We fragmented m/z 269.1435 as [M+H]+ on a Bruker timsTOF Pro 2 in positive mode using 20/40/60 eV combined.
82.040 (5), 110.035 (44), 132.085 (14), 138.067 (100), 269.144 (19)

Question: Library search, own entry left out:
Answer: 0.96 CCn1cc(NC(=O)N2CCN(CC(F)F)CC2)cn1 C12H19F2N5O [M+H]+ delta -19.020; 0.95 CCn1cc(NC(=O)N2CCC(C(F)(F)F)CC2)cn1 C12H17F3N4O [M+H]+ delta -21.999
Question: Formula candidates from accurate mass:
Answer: C12H20N4OS (+1.6 ppm), C7H15F3N8 (-3.6 ppm), C11H25ClN2OS (-5.2 ppm), C14H21ClN2O (+7.4 ppm); 17 CHNOPSFCl formulas within 10 ppm
Question: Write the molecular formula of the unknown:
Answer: C12H20N4OS
Question: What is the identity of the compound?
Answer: N-(1-ethyl-1H-pyrazol-4-yl)-2,6-dimethylthiomorpholine-4-carboxamide
Question: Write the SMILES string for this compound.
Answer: O=C(Nc1cnn(CC)c1)N1CC(C)SC(C)C1
